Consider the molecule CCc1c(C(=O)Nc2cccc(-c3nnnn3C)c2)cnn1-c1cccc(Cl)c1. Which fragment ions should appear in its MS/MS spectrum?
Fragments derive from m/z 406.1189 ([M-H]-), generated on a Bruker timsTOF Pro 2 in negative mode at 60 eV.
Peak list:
strong (>30%): 126.0120 131.0489
medium (5-30%): 205.0541 [C11H10ClN2-] 117.0458 154.0536 [C10H6N2-] 150.0124 78.0357 [C5H4N-]
weak (<5%): 178.0440 90.0342 [C6H4N-] 104.0389 158.0361
